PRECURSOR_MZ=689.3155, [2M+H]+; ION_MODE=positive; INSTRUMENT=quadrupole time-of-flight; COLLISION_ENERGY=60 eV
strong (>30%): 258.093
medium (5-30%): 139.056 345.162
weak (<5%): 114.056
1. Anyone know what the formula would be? C19H21FN2O3
2. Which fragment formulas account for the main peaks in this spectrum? 258.093 C15H13FNO2+, 139.056 C8H8FO+, 114.056 C5H8NO2+
3. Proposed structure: COc1ccc(CNc2ccc(C(=O)N3CCOCC3)cc2)cc1F
4. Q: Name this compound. N-[(3-fluoro-4-methoxyphenyl)methyl]-4-(morpholine-4-carbonyl)aniline
